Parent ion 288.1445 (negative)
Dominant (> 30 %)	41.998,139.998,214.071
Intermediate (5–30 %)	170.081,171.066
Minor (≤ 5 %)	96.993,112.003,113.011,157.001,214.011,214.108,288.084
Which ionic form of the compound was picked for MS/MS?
[M-H]-
Give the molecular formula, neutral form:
C13H23NO6
To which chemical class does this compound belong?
Organic acids and derivatives / Carboxylic acids and derivatives
Proper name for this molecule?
Boc-d-asp-otbu
Which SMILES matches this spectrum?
OC(=O)CC(NC(=O)OC(C)(C)C)C(=O)OC(C)(C)C
Instrument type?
Orbitrap ID-X
Which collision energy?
20% (normalized)
